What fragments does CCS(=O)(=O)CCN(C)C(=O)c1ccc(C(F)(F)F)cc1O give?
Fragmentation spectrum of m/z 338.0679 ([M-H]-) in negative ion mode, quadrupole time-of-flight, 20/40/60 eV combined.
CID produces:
strong (>30%): 161.022 [C7H4F3O-] 218.043 [C9H7F3NO2-]
medium (5-30%): 93.003 [C2H5O2S-] 121.010 [C7H2FO-] 141.016 [C7H3F2O-] 244.060 [C11H9F3NO2-]
weak (<5%): 63.963 [O2S-] 73.009 338.070 [C13H15F3NO4S-]
CCS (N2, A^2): 167.6
